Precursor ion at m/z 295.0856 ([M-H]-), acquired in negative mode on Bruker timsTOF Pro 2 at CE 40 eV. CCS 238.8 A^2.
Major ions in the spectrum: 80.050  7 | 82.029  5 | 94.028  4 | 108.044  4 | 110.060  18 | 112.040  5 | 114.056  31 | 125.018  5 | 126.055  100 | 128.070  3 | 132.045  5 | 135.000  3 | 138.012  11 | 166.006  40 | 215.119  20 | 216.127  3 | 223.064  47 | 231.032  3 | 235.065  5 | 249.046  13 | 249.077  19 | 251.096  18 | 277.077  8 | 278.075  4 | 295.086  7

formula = C14H17ClN2O3
smiles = C1(C(=O)O)CCCN1CC(=O)NCc1cccc(Cl)c1
name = (2R)-1-({[(3-chlorophenyl)methyl]carbamoyl}methyl)pyrrolidine-2-carboxylic acid
